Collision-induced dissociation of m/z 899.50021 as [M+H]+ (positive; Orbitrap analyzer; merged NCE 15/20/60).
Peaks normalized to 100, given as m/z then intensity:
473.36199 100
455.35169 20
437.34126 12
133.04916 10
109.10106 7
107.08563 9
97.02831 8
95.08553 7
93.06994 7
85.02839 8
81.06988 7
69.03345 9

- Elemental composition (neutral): C46H74O17
- Exam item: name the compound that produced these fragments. Bacopasaponin C
- Structure, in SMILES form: CC(C)=CC1COC23CC4(CO2)C(CCC2C5(C)CCC(OC6OCC(O)C(OC7OC(CO)C(O)C(O)C7O)C6OC6OC(CO)C(O)C6O)C(C)(C)C5CCC24C)C3C1(C)O
